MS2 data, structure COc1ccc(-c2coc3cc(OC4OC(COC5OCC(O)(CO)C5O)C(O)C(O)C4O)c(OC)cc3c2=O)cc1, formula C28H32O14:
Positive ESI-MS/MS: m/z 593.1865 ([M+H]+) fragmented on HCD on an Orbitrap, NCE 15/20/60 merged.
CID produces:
**large (30-100%)** 299.0915 [C17H15O5+]
**medium (5-30%)** 243.1016	284.0678 [C16H12O5+]
**small (0-5%)** 184.0367 [C8H8O5+]	239.0702 [C15H11O3+]	256.0727 [C15H12O4+]	461.1442 [C23H25O10+]
